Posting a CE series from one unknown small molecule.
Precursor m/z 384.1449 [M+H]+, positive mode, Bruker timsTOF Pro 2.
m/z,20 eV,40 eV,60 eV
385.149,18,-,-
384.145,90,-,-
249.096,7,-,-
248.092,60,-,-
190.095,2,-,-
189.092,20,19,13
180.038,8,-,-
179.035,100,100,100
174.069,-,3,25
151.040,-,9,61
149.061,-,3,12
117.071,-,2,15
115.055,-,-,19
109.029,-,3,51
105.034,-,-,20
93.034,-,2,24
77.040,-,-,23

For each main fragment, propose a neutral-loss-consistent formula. 248.092 C13H14NO4+; 189.092 C12H13O2+; 179.035 C9H7O4+; 174.069 C11H10O2+; 151.040 C8H7O3+; 149.061 C9H9O2+; 117.071 C9H9+; 115.055 C9H7+. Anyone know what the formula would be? C21H21NO6. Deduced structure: O=C(O)COc1cccc(C(=O)N2CCCC2c2cccc3c2OCCO3)c1.
